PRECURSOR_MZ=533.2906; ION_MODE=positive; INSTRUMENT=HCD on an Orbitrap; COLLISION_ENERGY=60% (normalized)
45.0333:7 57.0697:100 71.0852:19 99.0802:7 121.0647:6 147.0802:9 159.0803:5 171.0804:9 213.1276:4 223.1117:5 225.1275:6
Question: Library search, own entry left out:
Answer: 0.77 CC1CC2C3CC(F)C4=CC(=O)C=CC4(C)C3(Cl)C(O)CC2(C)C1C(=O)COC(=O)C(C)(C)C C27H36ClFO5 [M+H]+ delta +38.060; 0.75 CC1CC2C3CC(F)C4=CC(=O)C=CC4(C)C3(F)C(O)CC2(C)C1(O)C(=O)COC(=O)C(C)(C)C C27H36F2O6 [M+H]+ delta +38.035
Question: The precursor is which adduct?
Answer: [M+H]+
Question: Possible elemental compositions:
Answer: C30H41FO7 (-0.6 ppm), C20H43Cl2FN8O3 (+2.6 ppm), C29H39F3N4S (-2.7 ppm), C28H49ClO3S2 (+4.1 ppm), C24H43ClFN6O2P (-4.6 ppm); 130 CHNOPSFCl formulas within 5 ppm
Question: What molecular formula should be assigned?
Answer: C30H41FO7
Question: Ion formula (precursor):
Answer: C30H42FO7+
Question: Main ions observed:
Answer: 147.0802 C10H11O+; 71.0852 C5H11+; 57.0697 C4H9+
Question: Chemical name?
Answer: Triamcinolone hexacetonide
Question: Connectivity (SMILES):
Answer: CC(C)(C)CC(=O)OCC(=O)C12OC(C)(C)OC1CC1C3CCC4=CC(=O)C=CC4(C)C3(F)C(O)CC12C
